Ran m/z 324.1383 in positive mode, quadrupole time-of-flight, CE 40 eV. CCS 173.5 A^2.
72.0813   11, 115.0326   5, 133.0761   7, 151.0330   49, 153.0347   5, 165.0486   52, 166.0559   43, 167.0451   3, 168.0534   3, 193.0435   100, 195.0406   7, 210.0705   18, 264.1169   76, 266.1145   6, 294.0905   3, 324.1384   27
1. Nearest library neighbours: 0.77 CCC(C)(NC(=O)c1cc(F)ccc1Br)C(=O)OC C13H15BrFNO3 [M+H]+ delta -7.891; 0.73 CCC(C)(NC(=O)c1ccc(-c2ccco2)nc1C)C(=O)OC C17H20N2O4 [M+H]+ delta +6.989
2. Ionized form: [M+H]+
3. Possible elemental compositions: C15H19ClFN5 (-0.9 ppm), C15H21N3O3S (+2.0 ppm), C20H18FNO2 (-3.5 ppm), C11H21N3O8 (-5.7 ppm), C15H24ClF2NS (+7.5 ppm); 42 CHNOPSFCl formulas within 10 ppm
4. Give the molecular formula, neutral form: C15H21N3O3S
5. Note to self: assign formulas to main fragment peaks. 264.1169 C13H18N3OS+; 210.0705 C9H12N3OS+; 193.0435 C9H9N2OS+; 166.0559 C8H10N2S+; 165.0486 C8H9N2S+; 151.0330 C7H7N2S+; 72.0813 C4H10N+
6. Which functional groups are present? ester; amide; methoxy; imidazole; thiazole
7. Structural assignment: CCC(C)(NC(=O)CCc1csc2nc(C)cn12)C(=O)OC
